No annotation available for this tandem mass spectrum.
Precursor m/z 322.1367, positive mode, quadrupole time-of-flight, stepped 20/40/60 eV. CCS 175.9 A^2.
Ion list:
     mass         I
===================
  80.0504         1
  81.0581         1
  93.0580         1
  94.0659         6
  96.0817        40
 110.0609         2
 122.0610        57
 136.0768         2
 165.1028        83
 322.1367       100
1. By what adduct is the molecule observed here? [M+H]+
2. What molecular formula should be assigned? C16H17F2N3O2
3. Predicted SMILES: O=C(CN1CCC(c2ncco2)CC1)Nc1cc(F)cc(F)c1
